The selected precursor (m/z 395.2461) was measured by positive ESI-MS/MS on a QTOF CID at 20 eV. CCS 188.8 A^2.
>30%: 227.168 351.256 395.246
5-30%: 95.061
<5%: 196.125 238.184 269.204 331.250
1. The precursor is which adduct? [M+H]+
2. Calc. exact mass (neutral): 394.2380
3. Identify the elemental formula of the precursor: C20H32FN4O3+
4. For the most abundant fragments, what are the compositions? 351.256 C19H32FN4O+; 227.168 C11H20FN4+; 95.061 C5H7N2+
5. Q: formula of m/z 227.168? C11H20FN4+
6. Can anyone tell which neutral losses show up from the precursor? CO2 (carbon dioxide) to 351.256
7. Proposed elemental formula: C20H31FN4O3
8. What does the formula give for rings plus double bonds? 7
9. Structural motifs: carboxylic acid; amide; tertiary amine; pyrrolidine; imidazole
10. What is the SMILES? CN(CC1CC(F)CN1Cc1nccn1C)C(=O)C1(C(=O)O)CCCCCC1
